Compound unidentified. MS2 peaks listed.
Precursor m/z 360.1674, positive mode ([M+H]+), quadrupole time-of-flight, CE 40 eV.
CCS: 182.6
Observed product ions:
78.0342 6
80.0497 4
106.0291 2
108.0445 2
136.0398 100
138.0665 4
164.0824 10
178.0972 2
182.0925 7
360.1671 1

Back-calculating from [M+H]+, 360.1674 - 1.0073 yields a neutral mass of 359.1601 Da.
formula_candidates=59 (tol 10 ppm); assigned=C17H21N5O4; error=+2.1 ppm; rdbe=10
Reading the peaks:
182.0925 C8H12N3O2+, loss of C9H10N2O2
164.0824 C8H10N3O+, loss of C9H12N2O3
138.0665 C6H8N3O+, loss of C11H14N2O3
136.0398 C7H6NO2+, loss of C10H16N4O2
80.0497 C5H6N+, loss of C12H16N4O4
78.0342 C5H4N+, loss of C12H18N4O4
Spectrum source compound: c1(OC)ncccc1C(=O)N1CCOC(CNc2nccn(C)c2=O)C1, C17H21N5O4.
